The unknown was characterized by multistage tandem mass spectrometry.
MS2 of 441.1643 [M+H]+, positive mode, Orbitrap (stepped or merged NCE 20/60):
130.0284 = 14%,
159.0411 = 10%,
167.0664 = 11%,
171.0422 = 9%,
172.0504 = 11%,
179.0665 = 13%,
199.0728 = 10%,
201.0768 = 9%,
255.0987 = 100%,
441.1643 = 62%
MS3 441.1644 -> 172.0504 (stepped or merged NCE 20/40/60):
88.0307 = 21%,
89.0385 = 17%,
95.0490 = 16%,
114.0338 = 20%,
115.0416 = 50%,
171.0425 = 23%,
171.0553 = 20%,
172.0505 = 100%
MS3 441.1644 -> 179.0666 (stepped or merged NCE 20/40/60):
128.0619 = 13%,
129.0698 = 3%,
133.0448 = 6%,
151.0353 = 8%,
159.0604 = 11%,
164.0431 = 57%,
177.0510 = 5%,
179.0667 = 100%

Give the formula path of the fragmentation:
C22H20F3N6O+ -(C11H11FN6O)-> C11H9F2+
Question: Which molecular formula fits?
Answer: C22H19F3N6O
Question: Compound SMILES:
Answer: Cn1c(-c2n[nH]c(=O)c3ccccc23)nnc1N1CCC(c2ccc(C(F)(F)F)cc2)C1
